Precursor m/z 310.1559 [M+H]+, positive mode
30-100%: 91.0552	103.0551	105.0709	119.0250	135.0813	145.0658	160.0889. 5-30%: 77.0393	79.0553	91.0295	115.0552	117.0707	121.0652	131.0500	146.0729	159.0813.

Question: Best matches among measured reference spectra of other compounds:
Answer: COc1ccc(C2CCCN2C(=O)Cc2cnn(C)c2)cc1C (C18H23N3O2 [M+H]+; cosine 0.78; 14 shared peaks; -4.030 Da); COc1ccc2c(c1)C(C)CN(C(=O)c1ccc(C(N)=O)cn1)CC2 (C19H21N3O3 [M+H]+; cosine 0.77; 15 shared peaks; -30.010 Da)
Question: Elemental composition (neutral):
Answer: C18H19N3O2
Question: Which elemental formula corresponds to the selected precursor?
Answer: C18H20N3O2+
Question: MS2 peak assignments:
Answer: 160.0889 C9H10N3+, 135.0813 C9H11O+, 105.0709 C8H9+, 103.0551 C8H7+, 91.0552 C7H7+
Question: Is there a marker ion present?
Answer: 121.0652 = methoxybenzyl; 91.0552 = benzyl/tropylium; 77.0393 = phenyl
Question: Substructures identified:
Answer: amide; methoxy; nitrile; benzene ring
Question: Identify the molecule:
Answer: 5-(8-methoxy-1-methyl-2,3,4,5-tetrahydro-1H-3-benzazepine-3-carbonyl)-1H-pyrrole-3-carbonitrile
Question: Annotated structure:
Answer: COc1ccc2c(c1)C(C)CN(C(=O)c1cc(C#N)c[nH]1)CC2
Question: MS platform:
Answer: Bruker timsTOF Pro 2
Question: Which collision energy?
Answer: 60 eV
Question: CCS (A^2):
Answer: 174.8
